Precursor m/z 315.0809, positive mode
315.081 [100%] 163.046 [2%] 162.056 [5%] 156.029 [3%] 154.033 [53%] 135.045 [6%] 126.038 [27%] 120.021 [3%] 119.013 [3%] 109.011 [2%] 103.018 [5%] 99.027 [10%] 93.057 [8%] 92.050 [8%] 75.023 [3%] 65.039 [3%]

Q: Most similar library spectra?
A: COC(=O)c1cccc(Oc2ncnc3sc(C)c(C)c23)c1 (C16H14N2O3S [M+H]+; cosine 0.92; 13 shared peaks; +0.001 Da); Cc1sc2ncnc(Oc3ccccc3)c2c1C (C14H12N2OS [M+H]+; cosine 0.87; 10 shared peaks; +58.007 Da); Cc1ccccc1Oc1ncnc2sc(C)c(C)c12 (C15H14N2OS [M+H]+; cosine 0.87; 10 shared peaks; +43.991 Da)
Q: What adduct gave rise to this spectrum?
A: [M+H]+
Q: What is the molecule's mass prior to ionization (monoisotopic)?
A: 314.0725
Q: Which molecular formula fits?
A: C16H14N2O3S
Q: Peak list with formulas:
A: 135.045 C8H7O2+, 119.013 C7H3O2+, 103.018 C7H3O+
Q: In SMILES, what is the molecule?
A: COC(=O)c1ccc(Oc2ncnc3sc(C)c(C)c23)cc1
Q: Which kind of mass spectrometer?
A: Bruker timsTOF Pro 2
Q: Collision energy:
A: stepped 20/40/60 eV
Q: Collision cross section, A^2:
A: 177.1
